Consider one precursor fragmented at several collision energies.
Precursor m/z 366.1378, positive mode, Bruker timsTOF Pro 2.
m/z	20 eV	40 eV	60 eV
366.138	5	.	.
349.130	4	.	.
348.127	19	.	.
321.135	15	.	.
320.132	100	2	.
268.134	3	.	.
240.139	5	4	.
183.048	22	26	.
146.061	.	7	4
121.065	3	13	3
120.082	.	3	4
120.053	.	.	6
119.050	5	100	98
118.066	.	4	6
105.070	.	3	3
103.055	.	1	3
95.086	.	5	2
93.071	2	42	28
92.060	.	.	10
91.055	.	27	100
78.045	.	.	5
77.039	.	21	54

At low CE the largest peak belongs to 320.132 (C17H22NO3S+); by high CE, 91.055 (C7H7+) is largest.
Fragmented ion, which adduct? [M+H]+. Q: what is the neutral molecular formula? C18H23NO5S. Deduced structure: CS(=O)(=O)Cc1ccccc1CNC(=O)C1(C(=O)O)CC2(CCC2)C1.
